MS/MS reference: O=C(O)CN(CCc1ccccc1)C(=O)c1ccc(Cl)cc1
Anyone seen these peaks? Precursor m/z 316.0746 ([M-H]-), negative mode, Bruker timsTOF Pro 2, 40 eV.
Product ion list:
S (above 30% of base peak) at m/z 111.001.
M (5-30%) at m/z 91.056; 153.012; 166.008; 168.023; 178.007; 180.023; 229.043.
CCS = 178.7
